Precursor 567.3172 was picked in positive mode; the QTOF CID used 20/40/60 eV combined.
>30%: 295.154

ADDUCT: [2M+Na]+
NEUTRAL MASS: 272.1637
FORMULA: C15H20N4O
RDBE: 8
